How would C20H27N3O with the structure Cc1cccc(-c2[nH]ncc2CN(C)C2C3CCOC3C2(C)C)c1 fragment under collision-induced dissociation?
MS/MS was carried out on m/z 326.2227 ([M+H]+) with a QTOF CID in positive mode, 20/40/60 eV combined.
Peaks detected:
125.097,"7.6" (C8H13O+);
130.066,"7.3";
144.081,"18.7";
154.066,"10.3" (C11H8N+);
156.139,"15.9" (C9H18NO+);
171.092,"100.0" (C11H11N2+);
326.223,"6.6" (C20H28N3O+)
